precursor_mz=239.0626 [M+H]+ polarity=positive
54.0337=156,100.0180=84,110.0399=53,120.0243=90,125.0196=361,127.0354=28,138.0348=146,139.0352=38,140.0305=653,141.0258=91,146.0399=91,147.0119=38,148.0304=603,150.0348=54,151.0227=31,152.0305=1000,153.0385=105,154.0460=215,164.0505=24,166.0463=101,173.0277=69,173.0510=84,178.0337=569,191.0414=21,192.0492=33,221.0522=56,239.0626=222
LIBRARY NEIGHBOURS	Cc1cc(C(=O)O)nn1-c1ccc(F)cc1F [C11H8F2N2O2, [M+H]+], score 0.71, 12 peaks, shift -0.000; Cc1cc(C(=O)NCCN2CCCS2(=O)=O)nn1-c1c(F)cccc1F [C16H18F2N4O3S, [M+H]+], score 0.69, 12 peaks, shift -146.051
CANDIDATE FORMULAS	C11H8F2N2O2 (-0.3 ppm), C12H12FO2P (-2.4 ppm), C8H15ClN2O2S (+4.4 ppm); 9 CHNOPSFCl formulas within 5 ppm
FORMULA	C11H8F2N2O2
PRECURSOR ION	C11H9F2N2O2+
NAME	1-(2,6-difluorophenyl)-5-methyl-1H-pyrazole-3-carboxylic acid
SMILES	C(=O)(O)c1cc(C)n(-c2c(F)cccc2F)n1
INSTRUMENT	Orbitrap ID-X
COLLISION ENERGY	NCE 60%
